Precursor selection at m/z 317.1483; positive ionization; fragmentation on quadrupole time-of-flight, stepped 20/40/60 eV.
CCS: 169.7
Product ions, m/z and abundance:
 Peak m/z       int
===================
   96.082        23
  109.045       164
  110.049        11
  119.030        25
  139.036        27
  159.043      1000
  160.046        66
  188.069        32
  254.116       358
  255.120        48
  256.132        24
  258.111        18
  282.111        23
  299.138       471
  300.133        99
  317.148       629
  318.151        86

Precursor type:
[M+H]+
Write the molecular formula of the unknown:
C15H19F3N2O2
Identify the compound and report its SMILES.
NC(=O)CC1(O)CCCN(Cc2cccc(C(F)(F)F)c2)C1
